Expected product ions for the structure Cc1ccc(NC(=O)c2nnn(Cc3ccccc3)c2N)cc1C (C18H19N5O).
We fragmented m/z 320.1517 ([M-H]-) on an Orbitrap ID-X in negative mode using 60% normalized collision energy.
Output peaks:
131.0610	30
120.0813	92 = C8H10N-
65.9979	100
